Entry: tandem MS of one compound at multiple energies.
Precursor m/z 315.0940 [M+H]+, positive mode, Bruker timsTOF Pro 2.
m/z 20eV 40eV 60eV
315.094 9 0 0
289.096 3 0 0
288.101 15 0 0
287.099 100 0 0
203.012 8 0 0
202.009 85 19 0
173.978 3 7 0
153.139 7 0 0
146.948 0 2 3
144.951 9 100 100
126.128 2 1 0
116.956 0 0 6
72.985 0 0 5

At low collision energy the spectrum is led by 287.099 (C13H20ClN2OS+); at high energy, 144.951 (C5H2ClOS+) takes over.
1. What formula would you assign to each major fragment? 287.099 C13H20ClN2OS+, 202.009 C8H9ClNOS+, 144.951 C5H2ClOS+
2. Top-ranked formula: C14H19ClN2O2S
3. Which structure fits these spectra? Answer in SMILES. CC(C)CC1C(=O)NCCCN1C(=O)c1cc(Cl)cs1
